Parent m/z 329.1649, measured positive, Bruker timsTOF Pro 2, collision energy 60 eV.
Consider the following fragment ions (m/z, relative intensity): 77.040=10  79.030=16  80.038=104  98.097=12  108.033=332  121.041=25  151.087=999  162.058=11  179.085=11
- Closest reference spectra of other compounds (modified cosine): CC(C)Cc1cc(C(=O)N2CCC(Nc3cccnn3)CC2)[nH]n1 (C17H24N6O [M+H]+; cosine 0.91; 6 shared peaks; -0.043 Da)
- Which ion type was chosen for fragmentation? [M+H]+
- Elemental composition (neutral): C14H24N4O3S
- Which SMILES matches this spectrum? CC(C)Cc1cc(C(=O)N2CCCC(CS(N)(=O)=O)C2)[nH]n1
